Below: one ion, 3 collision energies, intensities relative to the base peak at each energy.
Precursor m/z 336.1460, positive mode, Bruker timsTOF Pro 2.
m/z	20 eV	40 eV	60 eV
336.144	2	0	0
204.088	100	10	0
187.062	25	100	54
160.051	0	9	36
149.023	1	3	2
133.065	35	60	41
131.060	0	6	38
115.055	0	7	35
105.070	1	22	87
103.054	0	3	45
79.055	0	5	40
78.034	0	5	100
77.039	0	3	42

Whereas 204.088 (C9H10N5O+) is the most intense fragment under gentle conditions, 78.034 (C5H4N+) prevails under harsh ones.
Ion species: [M+H]+
Q: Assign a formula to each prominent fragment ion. 204.088 C9H10N5O+, 187.062 C9H7N4O+, 133.065 C9H9O+, 131.060 C8H7N2+, 115.055 C9H7+, 105.070 C8H9+, 103.054 C8H7+, 79.055 C6H7+
Formula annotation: C18H17N5O2
Canonical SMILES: O=C(Nc1cnn(-c2ccccn2)c1)NC1c2ccccc2CC1O
